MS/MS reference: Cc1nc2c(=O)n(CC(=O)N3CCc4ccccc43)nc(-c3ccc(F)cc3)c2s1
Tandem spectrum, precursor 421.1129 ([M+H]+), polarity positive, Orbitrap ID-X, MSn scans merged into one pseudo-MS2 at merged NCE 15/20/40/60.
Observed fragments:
mz=69.9745 int=182
mz=95.9902 int=151
mz=137.0168 int=224
mz=150.0350 int=28
mz=150.9960 int=36 C6H3N2OS+
mz=155.0274 int=284
mz=169.0067 int=214
mz=190.0122 int=62
mz=231.0389 int=177
mz=246.0261 int=48
mz=274.0446 int=999 C13H9FN3OS+
mz=302.0393 int=861 C14H9FN3O2S+
